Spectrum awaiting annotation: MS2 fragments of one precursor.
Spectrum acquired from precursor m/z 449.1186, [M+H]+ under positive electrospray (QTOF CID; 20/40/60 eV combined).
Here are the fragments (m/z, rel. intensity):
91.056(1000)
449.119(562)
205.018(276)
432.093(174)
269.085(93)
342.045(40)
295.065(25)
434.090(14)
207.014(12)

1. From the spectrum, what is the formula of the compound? C24H18ClFN4O2
2. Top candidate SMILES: NC(=O)c1cc(NC(=O)c2cn(Cc3ccccc3)nc2-c2ccc(Cl)cc2)ccc1F
3. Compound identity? 1-benzyl-N-(3-carbamoyl-4-fluorophenyl)-3-(4-chlorophenyl)-1H-pyrazole-4-carboxamide
